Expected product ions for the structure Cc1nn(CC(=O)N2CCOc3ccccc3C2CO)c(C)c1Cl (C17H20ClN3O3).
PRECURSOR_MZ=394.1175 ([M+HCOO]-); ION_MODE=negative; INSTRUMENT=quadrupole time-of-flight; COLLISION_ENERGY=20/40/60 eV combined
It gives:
(143.0383 259) [C6H8ClN2-];
(212.0596 948) [C9H11ClN3O-];
(221.1062 72);
(221.1132 78);
(222.1159 82);
(318.1010 999) [C16H17ClN3O2-];
(348.1084 35);
(394.1159 126)
